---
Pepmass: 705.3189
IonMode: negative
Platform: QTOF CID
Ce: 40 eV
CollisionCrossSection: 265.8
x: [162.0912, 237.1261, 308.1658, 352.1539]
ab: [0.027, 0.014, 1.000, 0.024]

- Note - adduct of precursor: [2M-H]-
- Empirical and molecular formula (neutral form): C21H23NO4
- Predicted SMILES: COc1cccc(CC(=O)N2CCC(C(=O)O)(c3ccccc3)CC2)c1
